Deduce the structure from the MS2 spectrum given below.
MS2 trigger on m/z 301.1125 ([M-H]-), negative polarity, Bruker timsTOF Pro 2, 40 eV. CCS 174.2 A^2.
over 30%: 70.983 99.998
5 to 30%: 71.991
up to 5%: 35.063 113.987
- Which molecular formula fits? C15H18N4OS
- Note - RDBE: 9
- Substructure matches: urea; benzene ring
- Which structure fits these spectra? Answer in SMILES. CC1(C)CCC(NC(=O)Nc2cnns2)c2ccccc21
